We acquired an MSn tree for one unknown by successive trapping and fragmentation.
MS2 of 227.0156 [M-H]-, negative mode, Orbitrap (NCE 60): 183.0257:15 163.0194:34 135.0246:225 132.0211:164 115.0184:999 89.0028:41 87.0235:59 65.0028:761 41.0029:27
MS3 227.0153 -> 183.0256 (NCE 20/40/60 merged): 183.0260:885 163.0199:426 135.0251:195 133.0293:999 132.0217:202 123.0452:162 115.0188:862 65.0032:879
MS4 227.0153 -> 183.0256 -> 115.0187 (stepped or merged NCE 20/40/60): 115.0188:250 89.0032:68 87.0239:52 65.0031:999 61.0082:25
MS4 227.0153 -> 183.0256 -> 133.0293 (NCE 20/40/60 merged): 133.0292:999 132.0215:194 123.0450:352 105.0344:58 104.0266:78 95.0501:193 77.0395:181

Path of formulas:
C10H5F2O4- -(CO2)-> C9H5F2O2- -(CH2F2O)-> C8H3O-
C10H5F2O4- -(CO2)-> C9H5F2O2- -(CF2)-> C8H5O2-
{"formula": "C10H6F2O4", "smiles": "O=C(O)c1cc2ccc(OC(F)F)cc2o1"}
